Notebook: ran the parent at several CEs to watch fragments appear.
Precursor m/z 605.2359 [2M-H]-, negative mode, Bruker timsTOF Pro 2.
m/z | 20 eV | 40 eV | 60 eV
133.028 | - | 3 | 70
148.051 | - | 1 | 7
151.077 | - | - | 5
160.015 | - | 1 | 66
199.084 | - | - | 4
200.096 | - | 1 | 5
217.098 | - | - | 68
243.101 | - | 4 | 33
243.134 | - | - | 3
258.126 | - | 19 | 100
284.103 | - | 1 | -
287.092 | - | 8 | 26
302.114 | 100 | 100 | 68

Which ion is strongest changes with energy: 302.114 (C15H16N3O4-) at the low end, 258.126 (C14H16N3O2-) at the high end.
Q: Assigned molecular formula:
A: C15H17N3O4
Q: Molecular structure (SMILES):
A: Cc1noc2ncc(NC(=O)C3CCCC(C(=O)O)C3)cc12
